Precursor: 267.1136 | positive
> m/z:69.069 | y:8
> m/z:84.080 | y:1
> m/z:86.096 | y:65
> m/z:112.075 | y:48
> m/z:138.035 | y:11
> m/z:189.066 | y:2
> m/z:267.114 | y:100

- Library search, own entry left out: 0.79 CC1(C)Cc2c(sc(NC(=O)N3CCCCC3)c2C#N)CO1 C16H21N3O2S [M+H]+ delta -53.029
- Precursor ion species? [M+H]+
- Possible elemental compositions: C13H15FN2O3 (-1.3 ppm), C7H16FN6O2P (+2.6 ppm), C8H15F5N2O2 (+3.6 ppm); 10 CHNOPSFCl formulas within 5 ppm
- Identify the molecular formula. C13H15FN2O3
- Canonical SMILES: O=C(O)c1ccc(NC(=O)N2CCCCC2)c(F)c1
- MS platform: Orbitrap ID-X
- Energy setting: 20% (normalized)
